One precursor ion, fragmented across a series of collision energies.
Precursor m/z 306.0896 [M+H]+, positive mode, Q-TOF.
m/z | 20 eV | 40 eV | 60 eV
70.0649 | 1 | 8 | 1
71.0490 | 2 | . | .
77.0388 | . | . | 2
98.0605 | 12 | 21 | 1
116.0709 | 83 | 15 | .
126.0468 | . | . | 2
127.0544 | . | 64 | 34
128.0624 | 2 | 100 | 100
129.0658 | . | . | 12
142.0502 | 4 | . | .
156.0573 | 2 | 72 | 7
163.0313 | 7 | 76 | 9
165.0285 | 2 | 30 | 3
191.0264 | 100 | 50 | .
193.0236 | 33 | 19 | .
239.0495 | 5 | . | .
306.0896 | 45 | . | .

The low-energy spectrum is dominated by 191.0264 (C11H8ClO+), the high-energy spectrum by 128.0624 (C10H8+).
Major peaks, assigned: 191.0264 C11H8ClO+; 163.0313 C10H8Cl+; 128.0624 C10H8+; 127.0544 C10H7+; 116.0709 C5H10NO2+; 98.0605 C5H8NO+
Assigned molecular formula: C16H16ClNO3
Identify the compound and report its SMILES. O=C(O)C1CCN(C(=O)C2C3Cc4c(Cl)cccc4C32)C1
